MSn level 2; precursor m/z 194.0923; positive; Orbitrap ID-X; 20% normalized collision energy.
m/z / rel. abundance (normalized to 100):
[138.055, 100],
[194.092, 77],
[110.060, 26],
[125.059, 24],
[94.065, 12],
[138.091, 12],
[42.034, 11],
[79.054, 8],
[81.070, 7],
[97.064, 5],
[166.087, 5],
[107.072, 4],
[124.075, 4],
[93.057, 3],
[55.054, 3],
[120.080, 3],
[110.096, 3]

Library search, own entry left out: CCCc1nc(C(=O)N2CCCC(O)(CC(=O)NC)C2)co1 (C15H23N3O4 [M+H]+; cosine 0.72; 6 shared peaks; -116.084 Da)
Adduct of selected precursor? [M+H-H2O]+
What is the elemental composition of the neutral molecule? C9H13N3O3
Identify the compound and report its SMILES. n1nn(C)cc1C1OCCCC1C(=O)O
